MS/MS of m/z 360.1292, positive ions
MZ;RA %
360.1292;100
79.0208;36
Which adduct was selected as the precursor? [M+Na]+
What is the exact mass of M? 337.1402
Molecular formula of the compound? C17H18F3N3O
Which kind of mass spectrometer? Orbitrap ID-X
Collision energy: NCE 30
